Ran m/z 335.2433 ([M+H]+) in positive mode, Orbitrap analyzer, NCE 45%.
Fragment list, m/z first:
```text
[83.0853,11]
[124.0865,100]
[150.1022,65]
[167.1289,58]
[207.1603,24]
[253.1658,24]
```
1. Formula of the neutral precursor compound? C18H30N4O2
2. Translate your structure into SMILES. CCC(OC1CCCCC1)C(=O)NC(C)c1nnc2n1CCCC2
